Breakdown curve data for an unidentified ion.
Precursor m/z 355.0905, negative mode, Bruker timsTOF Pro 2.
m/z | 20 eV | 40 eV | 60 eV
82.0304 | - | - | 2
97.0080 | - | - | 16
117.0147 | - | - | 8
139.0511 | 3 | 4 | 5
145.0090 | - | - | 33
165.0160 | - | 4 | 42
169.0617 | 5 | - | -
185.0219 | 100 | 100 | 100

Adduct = [M-H]-
Formula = C16H15F3N2O4
Smiles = Cn1c(COC(=O)Cc2cccc(C(F)(F)F)c2)cc(=O)n(C)c1=O
